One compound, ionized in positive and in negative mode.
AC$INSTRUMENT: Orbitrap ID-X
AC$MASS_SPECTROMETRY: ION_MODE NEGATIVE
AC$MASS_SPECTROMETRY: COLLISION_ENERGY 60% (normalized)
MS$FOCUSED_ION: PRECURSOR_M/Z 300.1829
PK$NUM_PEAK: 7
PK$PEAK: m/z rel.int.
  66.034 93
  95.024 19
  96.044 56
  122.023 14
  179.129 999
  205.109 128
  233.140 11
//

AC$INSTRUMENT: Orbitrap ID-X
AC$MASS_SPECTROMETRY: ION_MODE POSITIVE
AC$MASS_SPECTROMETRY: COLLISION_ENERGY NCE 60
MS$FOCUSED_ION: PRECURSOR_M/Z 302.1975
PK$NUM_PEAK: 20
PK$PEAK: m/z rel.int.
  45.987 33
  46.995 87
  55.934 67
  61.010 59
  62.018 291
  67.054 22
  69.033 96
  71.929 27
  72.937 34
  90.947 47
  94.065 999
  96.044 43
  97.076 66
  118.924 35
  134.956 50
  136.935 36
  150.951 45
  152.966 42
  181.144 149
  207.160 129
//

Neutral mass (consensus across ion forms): 301.1902 from 300.1829 as [M-H]-; 301.1902 from 302.1975 as [M+H]+
FORMULA	C16H23N5O
FRAGMENTS	from the [M+H]+ precursor, 207.160 C11H19N4+; 181.144 C9H17N4+; 97.076 C5H9N2+; 94.065 C6H8N+
SMILES	CC(C(=O)Nc1n[nH]c(CCC2CCCC2)n1)n1cccc1
